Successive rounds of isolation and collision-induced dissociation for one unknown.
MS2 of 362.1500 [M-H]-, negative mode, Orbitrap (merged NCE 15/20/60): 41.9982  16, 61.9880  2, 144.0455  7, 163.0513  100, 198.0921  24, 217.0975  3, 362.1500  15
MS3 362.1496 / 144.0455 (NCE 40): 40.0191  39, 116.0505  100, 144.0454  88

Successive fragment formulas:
C21H20N3O3-, minus C12H14N2O2 gives C9H6NO-
1. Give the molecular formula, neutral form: C21H21N3O3
2. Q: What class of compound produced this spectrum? Organoheterocyclic compounds / Piperazinoazepines
3. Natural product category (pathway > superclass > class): Alkaloids; Anthranilic acid alkaloids
4. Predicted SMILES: CC1(C)C=CN2C(=O)C3=CCCN3C(=O)C2CC12Nc1ccccc1C2=O
5. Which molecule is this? Austamide
